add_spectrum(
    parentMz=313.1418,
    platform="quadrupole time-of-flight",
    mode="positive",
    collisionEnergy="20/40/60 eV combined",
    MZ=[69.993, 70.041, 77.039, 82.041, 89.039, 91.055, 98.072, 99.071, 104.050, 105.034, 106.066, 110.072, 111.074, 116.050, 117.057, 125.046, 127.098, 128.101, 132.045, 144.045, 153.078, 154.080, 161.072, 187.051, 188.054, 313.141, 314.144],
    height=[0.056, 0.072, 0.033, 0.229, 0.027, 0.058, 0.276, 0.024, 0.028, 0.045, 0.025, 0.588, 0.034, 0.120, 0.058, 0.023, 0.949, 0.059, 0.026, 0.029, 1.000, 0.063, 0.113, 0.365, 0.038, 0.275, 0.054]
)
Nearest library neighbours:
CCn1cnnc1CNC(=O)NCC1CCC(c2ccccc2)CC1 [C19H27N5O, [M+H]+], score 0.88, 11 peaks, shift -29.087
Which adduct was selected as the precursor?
[M+H]+
Provide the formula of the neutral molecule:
C15H16N6O2
Degrees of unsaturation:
11
Assigned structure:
CCn1cnnc1CNC(=O)Nc1cc(-c2ccccc2)on1
